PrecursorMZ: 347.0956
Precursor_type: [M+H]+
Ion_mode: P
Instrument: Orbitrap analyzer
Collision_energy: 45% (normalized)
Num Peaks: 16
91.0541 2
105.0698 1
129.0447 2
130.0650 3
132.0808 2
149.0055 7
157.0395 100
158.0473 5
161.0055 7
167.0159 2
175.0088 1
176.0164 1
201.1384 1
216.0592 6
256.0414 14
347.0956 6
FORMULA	C19H14N4OS
GROUPS	benzene ring; furan
SMILES	c1ccc(CCc2nnc3sc(-c4cc5ccccc5o4)nn23)cc1
